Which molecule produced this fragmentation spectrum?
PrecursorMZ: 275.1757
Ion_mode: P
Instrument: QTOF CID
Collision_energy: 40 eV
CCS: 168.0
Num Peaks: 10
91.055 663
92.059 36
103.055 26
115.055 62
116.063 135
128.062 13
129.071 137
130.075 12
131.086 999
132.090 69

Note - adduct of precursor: [M+H]+
Neutral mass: 274.1681
Ion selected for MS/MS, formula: C16H23N2O2+
Major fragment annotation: 131.086 C10H11+, 129.071 C10H9+, 116.063 C9H8+, 115.055 C9H7+, 91.055 C7H7+
Which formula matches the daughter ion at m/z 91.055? C7H7+
Single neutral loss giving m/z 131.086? C6H12N2O2
Telltale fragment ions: 91.055 = benzyl/tropylium
Composition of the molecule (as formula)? C16H22N2O2
Calculate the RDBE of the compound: 7
Q: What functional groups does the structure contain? amide, tertiary amine, benzene ring, morpholine
Tentative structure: CC(=Cc1ccccc1)CN1CCOC(C)C1C(N)=O
